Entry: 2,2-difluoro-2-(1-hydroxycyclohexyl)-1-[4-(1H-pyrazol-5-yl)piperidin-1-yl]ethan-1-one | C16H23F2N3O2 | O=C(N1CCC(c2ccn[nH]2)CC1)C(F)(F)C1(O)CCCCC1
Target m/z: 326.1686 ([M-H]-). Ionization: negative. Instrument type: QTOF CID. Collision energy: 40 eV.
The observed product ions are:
mass/charge	height %	label
94.011	50	C2H2F2NO-
106.053	4	C6H6N2-
120.027	2	C4H4F2NO-
121.077	100	C7H9N2-
133.077	6	C8H9N2-
150.104	3	C8H12N3-
228.096	18	C10H12F2N3O-
